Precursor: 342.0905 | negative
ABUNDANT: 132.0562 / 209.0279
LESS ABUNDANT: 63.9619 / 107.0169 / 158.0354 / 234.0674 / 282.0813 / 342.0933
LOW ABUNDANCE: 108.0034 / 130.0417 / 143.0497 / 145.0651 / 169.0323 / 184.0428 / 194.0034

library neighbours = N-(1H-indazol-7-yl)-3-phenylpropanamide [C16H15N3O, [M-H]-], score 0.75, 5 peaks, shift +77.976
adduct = [M-H]-
formula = C17H17N3O3S
fragments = 209.0279 C10H9O3S-; 158.0354 C8H4N3O-; 132.0562 C7H6N3-; 107.0169 C3H7O2S-; 63.9619 O2S-
groups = amide, sulfone, benzene ring, imidazole
smiles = CCCS(=O)(=O)c1ccccc1C(=O)Nc1nc2ccccc2[nH]1
instrument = Orbitrap ID-X
collision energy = merged NCE 20/60
